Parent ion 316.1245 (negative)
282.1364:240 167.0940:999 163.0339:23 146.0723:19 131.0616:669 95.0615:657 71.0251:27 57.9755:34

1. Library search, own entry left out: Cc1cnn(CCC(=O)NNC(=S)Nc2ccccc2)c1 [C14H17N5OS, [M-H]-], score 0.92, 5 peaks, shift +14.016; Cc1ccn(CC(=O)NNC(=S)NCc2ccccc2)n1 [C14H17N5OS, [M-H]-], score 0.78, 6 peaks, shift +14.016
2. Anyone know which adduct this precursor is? [M-H]-
3. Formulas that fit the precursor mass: C15H19N5OS (+2.3 ppm), C13H24N3O2PS (-2.9 ppm), C20H16FN3 (-3.3 ppm); 20 CHNOPSFCl formulas within 5 ppm
4. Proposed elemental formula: C15H19N5OS
5. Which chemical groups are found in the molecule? amide; aniline nitrogen; benzene ring; pyrazole
6. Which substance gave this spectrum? 2-[(3,5-dimethyl-1H-pyrazol-1-yl)acetyl]-N-(3-methylphenyl)hydrazinecarbothioamide
7. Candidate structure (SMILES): Cc1cccc(NC(=S)NNC(=O)Cn2nc(C)cc2C)c1
8. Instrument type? Orbitrap ID-X
9. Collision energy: NCE 30%
